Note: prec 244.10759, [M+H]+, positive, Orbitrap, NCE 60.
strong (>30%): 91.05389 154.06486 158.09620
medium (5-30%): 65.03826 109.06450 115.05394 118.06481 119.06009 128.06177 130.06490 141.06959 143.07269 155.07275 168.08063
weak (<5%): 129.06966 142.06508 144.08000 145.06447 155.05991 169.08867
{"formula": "C13H13N3O2", "fragments": "91.05389 C7H7+", "smiles": "Cc1ccc(-n2nnc(C(=O)O)c2C2CC2)cc1", "name": "5-cyclopropyl-1-(4-methylphenyl)-1H-1,2,3-triazole-4-carboxylic acid"}
